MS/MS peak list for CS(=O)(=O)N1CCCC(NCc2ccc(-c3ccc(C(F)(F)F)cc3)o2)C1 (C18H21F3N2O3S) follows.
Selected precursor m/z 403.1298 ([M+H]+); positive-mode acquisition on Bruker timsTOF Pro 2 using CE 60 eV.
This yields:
{[79.0182,26] C5H3O+; [128.0628,576]; [145.0270,102] C7H4F3+; [173.0215,161]; [177.0519,999]; [197.0575,64] C11H8F3+; [205.0470,24]; [225.0530,867] C12H8F3O+}
